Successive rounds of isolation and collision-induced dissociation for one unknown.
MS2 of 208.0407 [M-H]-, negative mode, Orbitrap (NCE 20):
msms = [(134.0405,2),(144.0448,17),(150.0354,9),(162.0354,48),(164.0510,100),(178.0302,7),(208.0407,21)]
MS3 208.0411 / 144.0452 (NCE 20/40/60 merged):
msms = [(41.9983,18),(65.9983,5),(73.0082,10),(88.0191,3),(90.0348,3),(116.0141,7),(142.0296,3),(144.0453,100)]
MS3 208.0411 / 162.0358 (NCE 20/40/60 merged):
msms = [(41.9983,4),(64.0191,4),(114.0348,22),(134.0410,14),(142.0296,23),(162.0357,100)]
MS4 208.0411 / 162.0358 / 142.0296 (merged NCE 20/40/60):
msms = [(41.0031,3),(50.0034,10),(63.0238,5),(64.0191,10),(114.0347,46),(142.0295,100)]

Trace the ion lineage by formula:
C10H7FNO3-, minus CHFO2 gives C9H6NO-
C10H7FNO3-, minus CH2O2 gives C9H5FNO-, minus FH gives C9H4NO-
Question: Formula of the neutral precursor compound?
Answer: C10H8FNO3
Question: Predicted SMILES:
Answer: O=C1CCc2cc(C(=O)O)c(F)cc2N1
